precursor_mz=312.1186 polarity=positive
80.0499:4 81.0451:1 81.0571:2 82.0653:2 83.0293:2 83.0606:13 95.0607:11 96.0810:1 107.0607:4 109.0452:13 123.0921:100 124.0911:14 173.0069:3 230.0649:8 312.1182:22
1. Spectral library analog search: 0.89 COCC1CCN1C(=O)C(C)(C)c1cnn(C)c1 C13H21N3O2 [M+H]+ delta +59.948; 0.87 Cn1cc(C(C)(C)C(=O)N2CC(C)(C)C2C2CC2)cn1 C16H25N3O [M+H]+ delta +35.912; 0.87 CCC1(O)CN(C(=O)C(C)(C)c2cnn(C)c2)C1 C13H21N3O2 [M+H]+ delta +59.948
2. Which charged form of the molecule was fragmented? [M+H]+
3. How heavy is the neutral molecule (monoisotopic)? 311.1104
4. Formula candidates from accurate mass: C11H19F2N3O3S (-0.6 ppm), C14H15F6N (+1.5 ppm), C12H23FNO3PS (-2.3 ppm), C14H18FN3O2S (+3.0 ppm), C9H18F5N3OS (+7.2 ppm); 41 CHNOPSFCl formulas within 10 ppm
5. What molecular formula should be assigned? C14H18FN3O2S
6. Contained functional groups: sulfonamide; benzene ring; pyrazole; aryl fluoride
7. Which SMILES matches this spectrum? Cc1cc(F)cc(S(=O)(=O)NC(C)(C)c2cnn(C)c2)c1
8. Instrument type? Bruker timsTOF Pro 2
9. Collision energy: stepped 20/40/60 eV
10. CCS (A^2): 175.4
